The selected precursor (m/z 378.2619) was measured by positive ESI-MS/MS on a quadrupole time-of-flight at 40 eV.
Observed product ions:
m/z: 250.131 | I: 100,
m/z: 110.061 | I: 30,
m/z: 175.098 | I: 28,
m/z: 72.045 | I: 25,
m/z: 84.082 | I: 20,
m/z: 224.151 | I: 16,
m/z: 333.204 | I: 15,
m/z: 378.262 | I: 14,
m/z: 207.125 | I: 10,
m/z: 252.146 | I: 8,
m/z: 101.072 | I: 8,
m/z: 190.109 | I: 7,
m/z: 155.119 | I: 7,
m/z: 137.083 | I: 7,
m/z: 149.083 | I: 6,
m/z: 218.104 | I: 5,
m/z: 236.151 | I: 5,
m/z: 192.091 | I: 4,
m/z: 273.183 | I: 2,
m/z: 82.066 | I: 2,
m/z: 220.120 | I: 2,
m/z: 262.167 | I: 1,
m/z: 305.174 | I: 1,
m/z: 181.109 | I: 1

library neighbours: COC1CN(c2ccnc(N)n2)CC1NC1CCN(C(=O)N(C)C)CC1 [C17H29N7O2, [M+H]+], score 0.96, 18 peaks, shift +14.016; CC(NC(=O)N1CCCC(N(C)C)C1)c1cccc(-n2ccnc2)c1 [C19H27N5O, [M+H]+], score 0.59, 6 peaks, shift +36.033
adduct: [M+H]+
formula: C18H31N7O2
fragments: 224.151 C10H18N5O+, 175.098 C9H11N4+, 110.061 C6H8NO+, 84.082 C5H10N+, 72.045 C3H6NO+
diagnostic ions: 84.082 = tetrahydropyridinium (piperidine type)
smiles: CNc1nccc(N2CC(NC3CCN(C(=O)N(C)C)CC3)C(OC)C2)n1
